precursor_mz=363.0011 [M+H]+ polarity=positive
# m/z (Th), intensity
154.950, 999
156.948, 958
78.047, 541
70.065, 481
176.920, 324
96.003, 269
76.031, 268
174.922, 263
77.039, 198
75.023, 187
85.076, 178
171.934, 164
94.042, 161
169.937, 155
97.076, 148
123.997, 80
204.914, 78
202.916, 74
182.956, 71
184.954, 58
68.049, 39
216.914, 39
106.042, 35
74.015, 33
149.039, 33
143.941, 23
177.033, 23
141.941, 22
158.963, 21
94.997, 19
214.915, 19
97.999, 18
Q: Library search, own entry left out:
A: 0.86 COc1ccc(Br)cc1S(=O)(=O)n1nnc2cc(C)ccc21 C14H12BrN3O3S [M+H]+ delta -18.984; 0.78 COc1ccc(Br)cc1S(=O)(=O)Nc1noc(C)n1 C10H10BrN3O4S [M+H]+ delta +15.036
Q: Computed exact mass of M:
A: 361.9936
Q: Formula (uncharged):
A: C12H15BrN2O4S
Q: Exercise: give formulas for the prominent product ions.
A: 154.950 C6H4Br+, 78.047 C6H6+, 70.065 C4H8N+
Q: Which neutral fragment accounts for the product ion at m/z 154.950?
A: C6H12N2O4S
Q: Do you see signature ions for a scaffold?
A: 77.039 = phenyl
Q: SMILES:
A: COc1ccc(Br)cc1S(=O)(=O)NC1CCCNC1=O
Q: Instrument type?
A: Bruker timsTOF Pro 2
Q: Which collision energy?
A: 60 eV
Q: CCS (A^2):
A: 170.3
